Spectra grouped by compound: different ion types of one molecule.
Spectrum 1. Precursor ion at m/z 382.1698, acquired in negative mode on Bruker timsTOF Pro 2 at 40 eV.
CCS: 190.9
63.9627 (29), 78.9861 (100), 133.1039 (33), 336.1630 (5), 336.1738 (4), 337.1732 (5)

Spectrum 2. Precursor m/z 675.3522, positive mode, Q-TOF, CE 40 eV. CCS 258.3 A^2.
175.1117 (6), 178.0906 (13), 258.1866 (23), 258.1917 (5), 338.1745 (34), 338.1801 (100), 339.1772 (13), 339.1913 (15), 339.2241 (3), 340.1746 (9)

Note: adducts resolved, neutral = 337.1716 from 382.1698 as [M+HCOO]-, 337.1725 from 675.3522 as [2M+H]+.
1. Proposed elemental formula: C18H27NO3S
2. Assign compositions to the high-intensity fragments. from the [2M+H]+ precursor, 338.1801 C18H28NO3S+, 258.1866 C17H24NO+, 178.0906 C7H16NO2S+, 175.1117 C12H15O+
3. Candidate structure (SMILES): CCCC(C(=O)NC1CCCC(S(C)(=O)=O)C1)c1ccccc1
